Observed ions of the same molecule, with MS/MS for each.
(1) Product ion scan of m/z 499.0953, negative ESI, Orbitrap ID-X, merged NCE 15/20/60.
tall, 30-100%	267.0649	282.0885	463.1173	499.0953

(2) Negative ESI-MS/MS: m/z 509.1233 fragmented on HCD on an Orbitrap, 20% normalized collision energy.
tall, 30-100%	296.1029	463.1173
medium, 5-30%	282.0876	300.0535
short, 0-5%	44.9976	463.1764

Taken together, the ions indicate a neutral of 464.1259 from 499.0953 as [M+Cl]-, 464.1251 from 509.1233 as [M+HCOO]-.
FORMULA	C24H21ClN4O4
FRAGMENTS	from the [M+Cl]- precursor, 463.1173 C24H20ClN4O4-, 282.0885 C15H12N3O3-
SMILES	COc1ccc(Cn2c(=O)c3ncccc3n(CC(=O)NCc3ccccc3Cl)c2=O)cc1
